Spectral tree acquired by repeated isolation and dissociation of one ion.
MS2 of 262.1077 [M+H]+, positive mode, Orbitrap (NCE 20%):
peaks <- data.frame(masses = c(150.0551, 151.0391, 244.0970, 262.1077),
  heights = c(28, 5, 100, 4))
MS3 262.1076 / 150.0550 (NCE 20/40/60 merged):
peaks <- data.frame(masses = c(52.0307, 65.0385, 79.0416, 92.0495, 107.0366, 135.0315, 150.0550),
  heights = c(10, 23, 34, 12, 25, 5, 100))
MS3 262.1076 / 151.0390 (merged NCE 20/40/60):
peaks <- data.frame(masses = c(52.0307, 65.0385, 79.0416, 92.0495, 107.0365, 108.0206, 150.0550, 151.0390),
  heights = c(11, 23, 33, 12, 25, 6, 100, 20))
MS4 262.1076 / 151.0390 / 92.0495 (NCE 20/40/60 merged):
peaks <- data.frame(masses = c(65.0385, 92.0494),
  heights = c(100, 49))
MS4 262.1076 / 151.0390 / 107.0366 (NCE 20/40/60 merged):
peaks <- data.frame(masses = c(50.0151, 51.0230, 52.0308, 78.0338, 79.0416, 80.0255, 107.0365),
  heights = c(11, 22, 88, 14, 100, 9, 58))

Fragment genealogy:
C14H16NO4+, minus C6H8O2 gives C8H8NO2+
C14H16NO4+, minus C6H9NO gives C8H7O3+
- Formula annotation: C14H15NO4
- Give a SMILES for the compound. COc1cc(NC(=O)C2CC=CC2)ccc1C(=O)O
- Assigned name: 4-(cyclopent-3-ene-1-amido)-2-methoxybenzoic acid
